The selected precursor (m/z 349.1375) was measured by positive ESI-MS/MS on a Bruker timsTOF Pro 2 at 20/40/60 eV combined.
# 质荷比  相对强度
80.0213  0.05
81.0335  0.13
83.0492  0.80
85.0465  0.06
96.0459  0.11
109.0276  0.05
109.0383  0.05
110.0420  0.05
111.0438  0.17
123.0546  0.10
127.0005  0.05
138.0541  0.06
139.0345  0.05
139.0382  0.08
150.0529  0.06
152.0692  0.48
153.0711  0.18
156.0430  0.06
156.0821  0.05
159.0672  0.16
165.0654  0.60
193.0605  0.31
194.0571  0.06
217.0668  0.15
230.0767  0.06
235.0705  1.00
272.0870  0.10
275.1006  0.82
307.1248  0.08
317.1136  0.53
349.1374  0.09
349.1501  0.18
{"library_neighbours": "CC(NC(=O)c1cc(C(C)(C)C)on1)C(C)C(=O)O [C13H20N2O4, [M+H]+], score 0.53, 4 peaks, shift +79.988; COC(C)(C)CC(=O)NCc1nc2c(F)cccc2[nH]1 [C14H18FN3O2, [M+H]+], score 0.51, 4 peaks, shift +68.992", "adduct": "[M+H]+", "formula": "C15H19F3N2O4", "fragments": "317.1136 C14H16F3N2O3+; 275.1006 C12H14F3N2O2+; 193.0605 C9H9N2O3+; 165.0654 C8H9N2O2+; 152.0692 C6H9F3N+; 111.0438 C6H7O2+; 83.0492 C5H7O+; 81.0335 C5H5O+", "neutral_losses": "CH4O (methanol) to 317.1136", "smiles": "COCc1ccc(C(=O)NC2CCC(C(F)(F)F)N(C(C)=O)C2)o1"}
